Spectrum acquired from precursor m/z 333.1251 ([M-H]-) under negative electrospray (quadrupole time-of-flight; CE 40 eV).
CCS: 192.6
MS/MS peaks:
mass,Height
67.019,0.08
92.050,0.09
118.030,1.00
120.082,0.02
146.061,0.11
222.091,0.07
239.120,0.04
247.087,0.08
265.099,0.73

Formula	C20H18N2O3
Smiles	Cc1ccc(C)c(NC(=O)c2ccc(NC(=O)c3ccco3)cc2)c1
Name	N-{4-[(2,5-dimethylphenyl)carbamoyl]phenyl}furan-2-carboxamide
